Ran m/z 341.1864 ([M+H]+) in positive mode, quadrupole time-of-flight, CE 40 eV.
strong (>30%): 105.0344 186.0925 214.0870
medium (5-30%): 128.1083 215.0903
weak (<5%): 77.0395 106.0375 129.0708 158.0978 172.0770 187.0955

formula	C20H24N2O3
smiles	O=C(CCCc1ncc(-c2ccccc2)o1)N1CCC2(CCOC2)C1
